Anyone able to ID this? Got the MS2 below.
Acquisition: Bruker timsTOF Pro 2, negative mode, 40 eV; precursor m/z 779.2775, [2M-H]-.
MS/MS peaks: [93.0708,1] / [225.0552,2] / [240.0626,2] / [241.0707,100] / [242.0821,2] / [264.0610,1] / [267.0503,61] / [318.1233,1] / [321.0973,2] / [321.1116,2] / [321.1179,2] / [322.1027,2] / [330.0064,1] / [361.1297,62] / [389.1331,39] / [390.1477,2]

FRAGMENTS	267.0503 C11H6F3N4O-, 241.0707 C10H8F3N4-
FORMULA	C18H17F3N6O
SMILES	n1c(-c2cc(NC(=O)CCC3(CCC#C)N=N3)cc(C(F)(F)F)c2)n[nH]c1C
